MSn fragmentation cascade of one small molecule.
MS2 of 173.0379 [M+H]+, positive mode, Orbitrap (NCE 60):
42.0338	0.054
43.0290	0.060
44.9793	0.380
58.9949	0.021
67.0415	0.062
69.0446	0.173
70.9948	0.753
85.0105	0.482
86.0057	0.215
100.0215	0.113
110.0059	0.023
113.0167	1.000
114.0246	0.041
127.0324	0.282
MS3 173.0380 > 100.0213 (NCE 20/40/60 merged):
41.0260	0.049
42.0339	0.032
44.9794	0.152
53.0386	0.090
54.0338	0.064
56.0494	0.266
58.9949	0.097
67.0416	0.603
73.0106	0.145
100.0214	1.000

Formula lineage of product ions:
C6H9N2O2S+ -(C2H3NO2)-> C4H6NS+
{"formula": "C6H8N2O2S", "smiles": "Nc1nc(CCC(=O)O)cs1"}
